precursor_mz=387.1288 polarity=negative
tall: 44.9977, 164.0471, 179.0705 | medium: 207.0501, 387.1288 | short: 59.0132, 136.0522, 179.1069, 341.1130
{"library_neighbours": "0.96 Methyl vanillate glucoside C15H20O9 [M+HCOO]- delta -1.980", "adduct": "[M+HCOO]-", "formula": "C16H22O8", "precursor_ion": "C17H23O10-", "class": "Organooxygen compounds", "name": "Praeroside", "smiles": "CCC(=O)c1ccc(OC2OC(CO)C(O)C(O)C2O)c(OC)c1", "instrument": "Orbitrap ID-X", "collision_energy": "stepped or merged NCE 15/20/60"}
